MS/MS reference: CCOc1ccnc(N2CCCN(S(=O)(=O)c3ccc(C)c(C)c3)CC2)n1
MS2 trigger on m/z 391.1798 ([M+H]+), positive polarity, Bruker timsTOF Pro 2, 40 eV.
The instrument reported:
83.074 (171, C5H9N+), 105.070 (360, C8H9+), 112.051 (263), 124.053 (157), 126.067 (139), 138.067 (463, C6H8N3O+), 140.082 (313, C6H10N3O+), 150.067 (294, C7H8N3O+), 151.074 (234), 152.082 (392, C7H10N3O+), 153.089 (198), 164.082 (191, C8H10N3O+), 166.097 (288, C8H12N3O+), 169.032 (251, C8H9O2S+), 178.098 (255, C9H12N3O+), 179.104 (205), 180.113 (237, C9H14N3O+), 193.110 (202, C9H13N4O+), 363.149 (999, C17H23N4O3S+), 391.181 (645, C19H27N4O3S+)
